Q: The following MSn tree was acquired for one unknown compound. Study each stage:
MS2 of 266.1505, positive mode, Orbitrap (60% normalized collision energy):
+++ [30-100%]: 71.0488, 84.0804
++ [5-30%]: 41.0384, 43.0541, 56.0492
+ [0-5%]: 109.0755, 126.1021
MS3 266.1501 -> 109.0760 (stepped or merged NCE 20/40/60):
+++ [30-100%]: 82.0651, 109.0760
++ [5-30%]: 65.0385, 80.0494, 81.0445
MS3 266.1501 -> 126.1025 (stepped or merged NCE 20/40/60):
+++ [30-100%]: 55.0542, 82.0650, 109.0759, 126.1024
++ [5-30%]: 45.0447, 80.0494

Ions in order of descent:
C13H20N3O3+ -(C7H11NO3)-> C6H9N2+
C13H20N3O3+ -(C7H8O3)-> C6H12N3+
{"adduct": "[M+H]+", "formula": "C13H19N3O3", "smiles": "C1CCC(c2noc(C)n2)N(C(=O)C2CCCO2)C1"}
